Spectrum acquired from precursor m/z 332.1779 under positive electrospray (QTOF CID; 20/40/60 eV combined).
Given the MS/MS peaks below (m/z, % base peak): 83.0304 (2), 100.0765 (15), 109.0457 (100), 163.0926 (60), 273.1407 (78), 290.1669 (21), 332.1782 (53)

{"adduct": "[M+H]+", "neutral_mass": "331.1696", "precursor_ion": "C18H23FN3O2+", "fragments": "290.1669 C16H21FN3O+, 273.1407 C16H18FN2O+, 163.0926 C11H12F+, 109.0457 C7H6F+, 100.0765 C5H10NO+", "neutral_losses": "C2H2O (ketene) to 290.1669", "diagnostic_ions": "109.0457 = fluorobenzyl", "formula": "C18H22FN3O2", "rdbe": "9", "groups": "amide; benzene ring; aryl fluoride", "smiles": "n1oc(C2(c3ccc(F)cc3)CCCC2)nc1C(C)(C)NC(C)=O"}
